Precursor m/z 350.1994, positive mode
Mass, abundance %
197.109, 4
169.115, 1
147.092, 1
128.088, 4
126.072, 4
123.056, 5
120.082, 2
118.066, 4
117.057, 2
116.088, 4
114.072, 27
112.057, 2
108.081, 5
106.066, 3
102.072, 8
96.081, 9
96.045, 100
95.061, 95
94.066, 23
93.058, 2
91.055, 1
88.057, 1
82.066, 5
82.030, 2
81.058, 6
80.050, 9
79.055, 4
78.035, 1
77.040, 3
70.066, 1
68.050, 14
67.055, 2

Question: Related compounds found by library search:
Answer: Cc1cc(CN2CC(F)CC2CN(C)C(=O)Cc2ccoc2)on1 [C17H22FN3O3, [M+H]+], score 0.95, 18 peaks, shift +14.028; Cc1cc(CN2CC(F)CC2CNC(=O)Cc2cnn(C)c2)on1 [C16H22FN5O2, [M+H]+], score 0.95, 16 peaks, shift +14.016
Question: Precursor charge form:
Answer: [M+H]+
Question: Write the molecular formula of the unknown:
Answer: C17H24FN5O2
Question: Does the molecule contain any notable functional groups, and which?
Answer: amide, tertiary amine, pyrrolidine, pyrazole
Question: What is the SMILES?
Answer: C1(F)CC(CN(C)C(=O)Cc2cnn(C)c2)N(Cc2cc(C)no2)C1
Question: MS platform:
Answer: Bruker timsTOF Pro 2
Question: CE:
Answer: 60 eV
Question: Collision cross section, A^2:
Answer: 180.5
